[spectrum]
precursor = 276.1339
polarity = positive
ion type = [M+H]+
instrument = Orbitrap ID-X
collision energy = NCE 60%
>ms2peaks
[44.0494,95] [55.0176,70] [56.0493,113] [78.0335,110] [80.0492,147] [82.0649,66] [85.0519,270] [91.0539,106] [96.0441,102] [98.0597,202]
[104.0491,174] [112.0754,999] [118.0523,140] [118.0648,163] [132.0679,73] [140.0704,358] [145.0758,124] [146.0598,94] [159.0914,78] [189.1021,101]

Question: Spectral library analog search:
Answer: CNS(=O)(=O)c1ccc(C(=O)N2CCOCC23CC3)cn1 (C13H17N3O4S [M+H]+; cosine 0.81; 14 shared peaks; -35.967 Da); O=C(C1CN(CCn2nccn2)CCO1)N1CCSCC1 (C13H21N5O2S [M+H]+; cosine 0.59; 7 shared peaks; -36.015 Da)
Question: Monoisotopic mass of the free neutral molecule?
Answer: 275.1270
Question: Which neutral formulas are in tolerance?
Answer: C12H19F2N3S (-0.6 ppm), C11H21ClF3NO (+0.9 ppm), C14H17N3O3 (-1.3 ppm), C6H19ClFN7O2 (-2.4 ppm), C9H17F4N3O2 (+3.4 ppm); 9 CHNOPSFCl formulas within 5 ppm
Question: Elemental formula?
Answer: C14H17N3O3
Question: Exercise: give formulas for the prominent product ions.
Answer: 140.0704 C7H10NO2+, 112.0754 C6H10NO+, 85.0519 C4H7NO+
Question: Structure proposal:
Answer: CNC(=O)c1ccc(C(=O)N2CCOCC23CC3)cn1
